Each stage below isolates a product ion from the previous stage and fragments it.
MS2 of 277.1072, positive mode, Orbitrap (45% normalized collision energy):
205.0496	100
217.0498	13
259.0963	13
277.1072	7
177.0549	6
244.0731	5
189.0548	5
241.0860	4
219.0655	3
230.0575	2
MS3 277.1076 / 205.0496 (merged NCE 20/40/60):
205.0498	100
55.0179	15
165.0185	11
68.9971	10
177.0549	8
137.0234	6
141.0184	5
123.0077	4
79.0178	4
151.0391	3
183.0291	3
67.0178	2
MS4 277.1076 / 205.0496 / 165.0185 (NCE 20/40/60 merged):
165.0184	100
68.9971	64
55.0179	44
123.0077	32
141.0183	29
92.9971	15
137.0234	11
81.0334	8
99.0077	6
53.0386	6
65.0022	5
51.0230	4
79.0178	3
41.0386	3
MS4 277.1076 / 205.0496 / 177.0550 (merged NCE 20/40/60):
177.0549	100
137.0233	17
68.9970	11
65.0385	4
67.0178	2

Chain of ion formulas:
C15H17O5+, minus C4H8O gives C11H9O4+, minus C3H4 gives C8H5O4+
C15H17O5+, minus C4H8O gives C11H9O4+, minus CO gives C10H9O3+
Adduct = [M+H]+
Formula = C15H16O5
Class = Organoheterocyclic compounds > Benzopyrans > 1-benzopyrans
Np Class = Polyketides / Chromanes / Chromones
Name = Visammiol
Smiles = Cc1cc(=O)c2c(O)c3c(cc2o1)OC(C(C)(C)O)C3
Main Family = Apiaceae
